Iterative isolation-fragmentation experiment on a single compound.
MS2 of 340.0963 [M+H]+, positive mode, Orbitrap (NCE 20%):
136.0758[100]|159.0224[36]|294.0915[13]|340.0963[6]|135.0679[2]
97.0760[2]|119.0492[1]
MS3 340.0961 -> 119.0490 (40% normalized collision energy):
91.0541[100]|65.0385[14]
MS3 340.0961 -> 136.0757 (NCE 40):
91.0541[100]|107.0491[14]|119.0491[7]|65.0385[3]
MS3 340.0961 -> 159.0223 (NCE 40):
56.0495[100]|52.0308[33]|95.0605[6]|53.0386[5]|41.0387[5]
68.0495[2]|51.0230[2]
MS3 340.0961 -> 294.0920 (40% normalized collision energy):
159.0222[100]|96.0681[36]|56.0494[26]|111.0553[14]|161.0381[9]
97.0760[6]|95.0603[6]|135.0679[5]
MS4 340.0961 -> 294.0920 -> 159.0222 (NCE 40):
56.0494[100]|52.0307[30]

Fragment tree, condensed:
C14H18N3O5S+ -(C6H11N3O4S)-> C8H7O+
C14H18N3O5S+ -(C6H8N2O4S)-> C8H10NO+
C14H18N3O5S+ -(C9H11NO3)-> C5H7N2O2S+
C14H18N3O5S+ -(CH2O2)-> C13H16N3O3S+ -(C8H9NO)-> C5H7N2O2S+
FORMULA	C14H17N3O5S
SMILES	Cc1c(S(=O)(=O)NC(Cc2ccc(O)cc2)C(=O)O)cnn1C
